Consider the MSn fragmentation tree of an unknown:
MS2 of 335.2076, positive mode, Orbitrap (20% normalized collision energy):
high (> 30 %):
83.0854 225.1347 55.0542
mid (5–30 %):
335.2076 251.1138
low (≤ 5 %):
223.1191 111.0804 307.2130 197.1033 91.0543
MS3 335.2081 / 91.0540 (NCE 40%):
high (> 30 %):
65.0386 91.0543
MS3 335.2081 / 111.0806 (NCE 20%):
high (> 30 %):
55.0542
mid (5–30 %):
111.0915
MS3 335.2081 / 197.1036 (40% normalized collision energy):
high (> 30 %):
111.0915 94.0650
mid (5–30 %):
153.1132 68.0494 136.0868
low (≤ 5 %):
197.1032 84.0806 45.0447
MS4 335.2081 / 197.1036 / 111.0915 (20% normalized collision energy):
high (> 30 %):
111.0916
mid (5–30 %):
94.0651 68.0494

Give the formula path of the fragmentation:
C17H27N4O3+, minus C10H20N4O3 gives C7H7+
C17H27N4O3+, minus C10H16N4O2 gives C7H11O+
C17H27N4O3+, minus C9H14O gives C8H13N4O2+
Adduct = [M+H]+
Formula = C17H26N4O3
Name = ethyl 3-[1-(2-ethyl-2-methylbut-3-enoyl)piperidin-4-yl]-1H-1,2,4-triazole-5-carboxylate
Smiles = C=CC(C)(CC)C(=O)N1CCC(c2nc(C(=O)OCC)n[nH]2)CC1
